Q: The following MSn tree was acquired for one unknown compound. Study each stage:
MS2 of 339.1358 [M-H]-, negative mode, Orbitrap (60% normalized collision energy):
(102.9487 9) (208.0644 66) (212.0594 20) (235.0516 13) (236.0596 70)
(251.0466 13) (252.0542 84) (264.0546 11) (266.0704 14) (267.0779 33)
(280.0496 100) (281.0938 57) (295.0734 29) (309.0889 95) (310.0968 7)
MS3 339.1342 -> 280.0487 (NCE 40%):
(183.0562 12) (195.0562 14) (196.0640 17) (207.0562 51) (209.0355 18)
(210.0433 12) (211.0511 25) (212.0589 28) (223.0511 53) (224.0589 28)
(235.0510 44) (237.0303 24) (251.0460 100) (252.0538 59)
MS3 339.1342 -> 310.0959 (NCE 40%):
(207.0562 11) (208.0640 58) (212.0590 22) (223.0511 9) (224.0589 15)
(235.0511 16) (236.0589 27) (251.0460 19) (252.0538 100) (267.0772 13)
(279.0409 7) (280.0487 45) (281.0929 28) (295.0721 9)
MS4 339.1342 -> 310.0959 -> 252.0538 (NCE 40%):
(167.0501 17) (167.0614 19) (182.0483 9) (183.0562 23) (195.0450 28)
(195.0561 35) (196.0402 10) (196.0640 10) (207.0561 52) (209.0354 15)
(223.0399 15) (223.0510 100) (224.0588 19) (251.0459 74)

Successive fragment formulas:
C19H19N2O4- -(C2H5)-> C17H14N2O4- -(C3H6O)-> C14H8N2O3-
What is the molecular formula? C19H20N2O4. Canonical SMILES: CCOc1ccc(-c2[nH]ncc2-c2ccc(OC)c(OC)c2)c(O)c1.
